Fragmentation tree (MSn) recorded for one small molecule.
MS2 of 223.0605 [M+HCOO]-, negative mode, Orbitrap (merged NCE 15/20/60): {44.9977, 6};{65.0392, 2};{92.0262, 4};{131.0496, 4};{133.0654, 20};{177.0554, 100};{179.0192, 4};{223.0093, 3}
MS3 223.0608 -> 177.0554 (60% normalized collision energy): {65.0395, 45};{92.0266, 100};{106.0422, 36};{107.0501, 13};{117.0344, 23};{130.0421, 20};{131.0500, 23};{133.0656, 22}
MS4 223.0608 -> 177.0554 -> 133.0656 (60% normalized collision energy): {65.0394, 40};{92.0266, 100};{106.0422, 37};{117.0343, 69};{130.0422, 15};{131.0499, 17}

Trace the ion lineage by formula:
C11H11O5- -(CH2O2)-> C10H9O3- -(CO2)-> C9H9O-
Formula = C10H10O3
Smiles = O=C(O)C1CC1c1cccc(O)c1
Name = 2-(3-hydroxyphenyl)cyclopropane-1-carboxylic acid
